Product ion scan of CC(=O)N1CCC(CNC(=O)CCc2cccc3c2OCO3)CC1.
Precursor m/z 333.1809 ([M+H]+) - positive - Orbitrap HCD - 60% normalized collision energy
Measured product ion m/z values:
98.0961 100 C6H12N+
135.0437 53 C8H7O2+
149.0594 8 C9H9O2+
91.0539 7 C7H7+
140.1067 5 C8H14NO+
119.0488 4 C8H7O+
79.0539 3 C6H7+
